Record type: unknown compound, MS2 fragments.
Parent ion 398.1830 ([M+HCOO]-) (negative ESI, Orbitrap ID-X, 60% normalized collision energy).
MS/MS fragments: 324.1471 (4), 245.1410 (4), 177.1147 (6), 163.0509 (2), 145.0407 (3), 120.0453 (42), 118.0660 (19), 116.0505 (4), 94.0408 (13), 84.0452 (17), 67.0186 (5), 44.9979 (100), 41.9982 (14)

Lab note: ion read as [M+HCOO]-, so M = 398.1830 - 44.9982 = 353.1848 Da.
Accurate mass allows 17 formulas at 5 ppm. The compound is C19H23N5O2 (-1.1 ppm, 11 rings plus double bonds).
MS2 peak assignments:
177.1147 C9H13N4-, loss of C11H11NO4
120.0453 C7H6NO-, loss of C13H18N4O3
118.0660 C8H8N-, loss of C12H16N4O4
94.0408 C4H4N3-, loss of C16H20N2O4
84.0452 C4H6NO-, loss of C16H18N4O3
67.0186 C4H3O-, loss of C16H21N5O3
41.9982 CNO-, loss of C19H24N4O3; cyanate
Suggested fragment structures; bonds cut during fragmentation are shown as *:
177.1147 *NC1CCCN(c2cccnn2)C1
120.0453 *COC(*)c1cccnc1
94.0408 *N(*)c1cccnn1
67.0186 *C1CCOC1*
Formula C19H23N5O2 - structure O=C(NC1CCCN(c2cccnn2)C1)C1CCOC1c1cccnc1.
